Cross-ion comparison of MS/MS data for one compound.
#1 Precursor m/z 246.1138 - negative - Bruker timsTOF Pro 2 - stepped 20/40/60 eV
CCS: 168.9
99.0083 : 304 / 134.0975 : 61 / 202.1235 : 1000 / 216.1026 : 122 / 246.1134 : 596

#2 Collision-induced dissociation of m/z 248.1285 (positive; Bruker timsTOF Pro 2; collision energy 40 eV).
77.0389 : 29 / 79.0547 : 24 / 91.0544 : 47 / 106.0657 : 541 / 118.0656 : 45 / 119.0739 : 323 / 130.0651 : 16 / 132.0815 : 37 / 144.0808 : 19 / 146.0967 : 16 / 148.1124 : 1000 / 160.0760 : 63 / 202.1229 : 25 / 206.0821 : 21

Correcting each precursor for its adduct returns 247.1211 from 246.1138 as [M-H]-; 247.1212 from 248.1285 as [M+H]+.
FORMULA: C14H17NO3
FRAGMENTS: from the [M-H]- precursor, 216.1026 C13H14NO2-; 202.1235 C13H16NO-; 134.0975 C9H12N-; 99.0083 C4H3O3-
SMILES: CCCc1ccc(N2CC(C(=O)O)CC2=O)cc1
